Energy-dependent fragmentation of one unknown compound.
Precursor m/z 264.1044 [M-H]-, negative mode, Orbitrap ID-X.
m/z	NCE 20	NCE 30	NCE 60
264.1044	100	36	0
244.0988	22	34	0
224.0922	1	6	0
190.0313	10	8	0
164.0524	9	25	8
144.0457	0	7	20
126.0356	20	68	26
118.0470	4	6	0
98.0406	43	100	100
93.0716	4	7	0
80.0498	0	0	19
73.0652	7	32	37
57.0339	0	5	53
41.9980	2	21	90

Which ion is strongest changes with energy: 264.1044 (C11H16F2NO4-) at the low end, 98.0406 (C5H5FN-) at the high end.
1. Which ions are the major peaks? 244.0988 C11H15FNO4-; 164.0524 C6H8F2NO2-; 126.0356 C6H5FNO-; 98.0406 C5H5FN-; 57.0339 C3H5O-; 41.9980 CNO-
2. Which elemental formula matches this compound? C11H17F2NO4
3. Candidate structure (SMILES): CC(C)(C)OC(=O)N1CC(F)(F)CC1(C)C(=O)O
